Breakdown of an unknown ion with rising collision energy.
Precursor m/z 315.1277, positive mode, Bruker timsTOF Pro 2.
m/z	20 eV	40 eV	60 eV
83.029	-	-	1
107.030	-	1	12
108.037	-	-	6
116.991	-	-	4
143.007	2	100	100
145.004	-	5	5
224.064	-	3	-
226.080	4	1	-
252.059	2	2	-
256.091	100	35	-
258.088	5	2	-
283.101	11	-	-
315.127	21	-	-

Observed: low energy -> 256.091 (C13H16ClFNO+) base peak; high energy -> 143.007 (C7H5ClF+) base peak.
Adduct: [M+H]+
Fragments: 283.101 C14H17ClFN2O+; 256.091 C13H16ClFNO+; 143.007 C7H5ClF+; 107.030 C7H4F+
Formula: C15H20ClFN2O2
Smiles: C(c1cccc(Cl)c1F)N1CCCC1(COC)C(=O)NC
